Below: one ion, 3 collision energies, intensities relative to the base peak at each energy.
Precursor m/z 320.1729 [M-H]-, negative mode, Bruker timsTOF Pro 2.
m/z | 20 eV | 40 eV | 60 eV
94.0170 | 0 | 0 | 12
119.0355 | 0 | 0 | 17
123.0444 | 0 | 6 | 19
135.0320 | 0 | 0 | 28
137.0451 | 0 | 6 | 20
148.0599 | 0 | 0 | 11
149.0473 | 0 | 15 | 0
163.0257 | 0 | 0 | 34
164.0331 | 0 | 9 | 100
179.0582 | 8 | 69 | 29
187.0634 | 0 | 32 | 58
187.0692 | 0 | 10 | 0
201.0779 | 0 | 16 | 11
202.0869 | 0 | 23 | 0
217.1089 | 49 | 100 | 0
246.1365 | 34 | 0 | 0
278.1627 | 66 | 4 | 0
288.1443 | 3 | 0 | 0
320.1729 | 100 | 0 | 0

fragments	278.1627 C13H20N5O2-, 246.1365 C12H16N5O-, 187.0634 C9H7N4O-, 123.0444 C7H7O2-
formula	C15H23N5O3
smiles	COc1ncnc(N(C)C)c1NC(=O)C1CCCN(C(C)=O)C1
name	1-acetyl-N-[4-(dimethylamino)-6-methoxypyrimidin-5-yl]piperidine-3-carboxamide
